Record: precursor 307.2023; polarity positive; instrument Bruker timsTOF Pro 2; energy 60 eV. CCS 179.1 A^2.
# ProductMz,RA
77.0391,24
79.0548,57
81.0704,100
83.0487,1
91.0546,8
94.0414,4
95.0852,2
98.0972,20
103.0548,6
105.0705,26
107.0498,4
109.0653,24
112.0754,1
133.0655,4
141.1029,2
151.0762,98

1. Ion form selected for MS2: [M+H]+
2. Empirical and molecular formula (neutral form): C17H26N2O3
3. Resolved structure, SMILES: CC(=O)N1CCC(CNC(=O)c2cc(C(C)C)oc2C)CC1
